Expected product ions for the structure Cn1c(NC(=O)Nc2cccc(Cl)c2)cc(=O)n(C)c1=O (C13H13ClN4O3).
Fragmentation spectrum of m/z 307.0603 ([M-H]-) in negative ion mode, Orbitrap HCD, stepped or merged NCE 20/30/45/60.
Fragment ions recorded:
dominant (over 30%):
307.0591,250.0377,65.9979,79.0295
intermediate (5 to 30%):
154.0613,97.0400,175.0059,64.0060
